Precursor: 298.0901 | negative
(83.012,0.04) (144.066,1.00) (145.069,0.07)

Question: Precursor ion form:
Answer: [M-H]-
Question: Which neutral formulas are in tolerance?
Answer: C14H15F2NO4 (+1.5 ppm), C12H20F3NS2 (-5.2 ppm), C11H23Cl2N3S (-5.3 ppm), C8H18ClN5O5 (-7.6 ppm), C20H13NO2 (+9.2 ppm); 39 CHNOPSFCl formulas within 10 ppm
Question: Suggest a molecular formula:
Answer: C14H15F2NO4
Question: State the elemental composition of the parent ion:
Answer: C14H14F2NO4-
Question: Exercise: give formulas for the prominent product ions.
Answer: 144.066 C6H10NO3-; 83.012 C4H3O2-
Question: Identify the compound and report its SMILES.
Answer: O=C(O)CC1COCCN1C(=O)Cc1cccc(F)c1F
Question: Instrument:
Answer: Bruker timsTOF Pro 2
Question: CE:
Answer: 20/40/60 eV combined
Question: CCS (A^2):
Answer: 175.2
